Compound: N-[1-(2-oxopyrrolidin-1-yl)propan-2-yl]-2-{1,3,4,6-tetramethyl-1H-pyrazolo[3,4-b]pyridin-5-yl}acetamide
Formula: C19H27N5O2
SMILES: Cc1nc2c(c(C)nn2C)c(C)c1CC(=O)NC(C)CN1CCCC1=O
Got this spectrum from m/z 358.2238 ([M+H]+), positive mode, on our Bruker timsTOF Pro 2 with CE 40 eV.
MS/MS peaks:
**medium (5–30 %)** 126.0918, 216.1135
**large (> 30 %)** 188.1187
